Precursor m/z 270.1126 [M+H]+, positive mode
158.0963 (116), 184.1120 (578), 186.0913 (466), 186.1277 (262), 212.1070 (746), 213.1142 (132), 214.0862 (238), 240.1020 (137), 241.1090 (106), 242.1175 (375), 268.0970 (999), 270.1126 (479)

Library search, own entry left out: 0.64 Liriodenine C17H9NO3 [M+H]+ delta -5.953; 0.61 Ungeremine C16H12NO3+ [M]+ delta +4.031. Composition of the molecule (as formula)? C16H15NO3. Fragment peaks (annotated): 242.1175 C15H16NO2+, 241.1090 C15H15NO2+, 240.1020 C15H14NO2+, 214.0862 C13H12NO2+, 213.1142 C14H15NO+, 212.1070 C14H14NO+, 186.0913 C12H12NO+, 184.1120 C13H14N+. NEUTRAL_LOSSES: CO (carbon monoxide) to 242.1175, CH2O (formaldehyde) to 240.1020. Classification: Phenylpropanoids and polyketides > Coumarins and derivatives. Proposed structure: c1(=O)oc2c3c4c(cc2cc1C=O)CCCN4CCC3. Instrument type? Orbitrap ID-X. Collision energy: NCE 60%.
